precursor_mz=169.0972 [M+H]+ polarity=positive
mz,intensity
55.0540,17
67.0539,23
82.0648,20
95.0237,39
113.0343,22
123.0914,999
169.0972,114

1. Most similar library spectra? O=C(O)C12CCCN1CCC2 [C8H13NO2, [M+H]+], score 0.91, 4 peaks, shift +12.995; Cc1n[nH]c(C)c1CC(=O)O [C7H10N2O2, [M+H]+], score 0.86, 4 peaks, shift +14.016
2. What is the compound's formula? C8H12N2O2
3. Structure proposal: Cc1nn(CC(=O)O)c(C)c1C
4. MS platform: Orbitrap ID-X
5. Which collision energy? 30% (normalized)
